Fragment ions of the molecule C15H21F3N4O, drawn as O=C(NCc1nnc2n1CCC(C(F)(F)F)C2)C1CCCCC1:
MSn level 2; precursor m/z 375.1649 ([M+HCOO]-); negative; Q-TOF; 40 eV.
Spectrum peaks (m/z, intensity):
#peak_mz|Rel. Int.|annotation
116.031|0.35|
150.047|0.05|C7H5FN3-
152.108|0.06|
199.079|0.02|C8H9F2N4-
269.140|0.06|C15H17N4O-
283.138|0.05|C13H17F2N4O-
289.148|0.25|
309.154|0.13|C15H19F2N4O-
329.160|1.00|C15H20F3N4O-
Ion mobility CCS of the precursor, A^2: 184.4
